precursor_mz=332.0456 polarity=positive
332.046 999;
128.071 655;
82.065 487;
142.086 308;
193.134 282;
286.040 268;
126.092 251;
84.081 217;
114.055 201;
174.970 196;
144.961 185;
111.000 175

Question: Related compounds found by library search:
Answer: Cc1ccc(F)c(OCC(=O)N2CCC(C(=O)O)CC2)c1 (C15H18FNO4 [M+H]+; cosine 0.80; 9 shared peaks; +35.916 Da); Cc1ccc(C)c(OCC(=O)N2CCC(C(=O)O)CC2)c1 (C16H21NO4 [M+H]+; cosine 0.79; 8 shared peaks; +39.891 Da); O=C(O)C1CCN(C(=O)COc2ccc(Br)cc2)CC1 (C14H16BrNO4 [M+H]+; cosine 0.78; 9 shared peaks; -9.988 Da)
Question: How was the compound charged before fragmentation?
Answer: [M+H]+
Question: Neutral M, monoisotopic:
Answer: 331.0378
Question: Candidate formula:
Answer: C14H15Cl2NO4
Question: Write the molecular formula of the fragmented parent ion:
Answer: C14H16Cl2NO4+
Question: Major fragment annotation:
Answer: 142.086 C7H12NO2+, 128.071 C6H10NO2+, 82.065 C5H8N+
Question: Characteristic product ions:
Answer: 84.081 = tetrahydropyridinium (piperidine type)
Question: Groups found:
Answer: carboxylic acid; amide; benzene ring; piperidine; aryl chloride
Question: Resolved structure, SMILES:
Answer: O=C(O)C1CCN(C(=O)COc2cc(Cl)cc(Cl)c2)CC1
Question: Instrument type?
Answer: Bruker timsTOF Pro 2
Question: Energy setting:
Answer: 20/40/60 eV combined
Question: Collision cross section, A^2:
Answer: 179.3
